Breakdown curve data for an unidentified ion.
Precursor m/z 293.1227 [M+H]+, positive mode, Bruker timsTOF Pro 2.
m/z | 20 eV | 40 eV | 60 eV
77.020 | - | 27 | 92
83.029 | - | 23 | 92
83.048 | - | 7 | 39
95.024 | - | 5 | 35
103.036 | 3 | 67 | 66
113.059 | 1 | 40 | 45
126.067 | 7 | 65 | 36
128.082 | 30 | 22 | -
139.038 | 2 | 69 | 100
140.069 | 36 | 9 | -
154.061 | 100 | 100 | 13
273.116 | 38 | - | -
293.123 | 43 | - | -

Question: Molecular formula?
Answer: C11H15F3N4O2
Question: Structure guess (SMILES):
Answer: COc1nn(C)cc1NC(=O)NCC1CC1C(F)(F)F
